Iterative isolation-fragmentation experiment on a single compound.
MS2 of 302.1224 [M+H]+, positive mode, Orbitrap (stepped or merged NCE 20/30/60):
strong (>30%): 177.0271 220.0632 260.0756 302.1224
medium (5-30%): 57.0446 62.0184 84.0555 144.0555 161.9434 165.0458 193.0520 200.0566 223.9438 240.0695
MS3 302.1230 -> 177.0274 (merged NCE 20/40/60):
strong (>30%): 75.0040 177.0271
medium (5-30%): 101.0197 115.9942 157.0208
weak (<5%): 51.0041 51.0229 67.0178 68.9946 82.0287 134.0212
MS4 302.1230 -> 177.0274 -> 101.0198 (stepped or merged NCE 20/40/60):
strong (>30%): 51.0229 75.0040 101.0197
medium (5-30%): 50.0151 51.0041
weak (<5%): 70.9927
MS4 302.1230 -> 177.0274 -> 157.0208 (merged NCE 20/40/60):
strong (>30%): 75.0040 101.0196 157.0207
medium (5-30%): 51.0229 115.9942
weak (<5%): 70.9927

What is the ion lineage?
C12H15F3N5O+ -(C6H11N3)-> C6H4F3N2O+ -(FH)-> C6H3F2N2O+
- Based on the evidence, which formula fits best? C12H14F3N5O
- Please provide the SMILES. FC(F)(F)c1n[nH]c(C)c1C(=O)Nc1cnn(C(C)C)c1
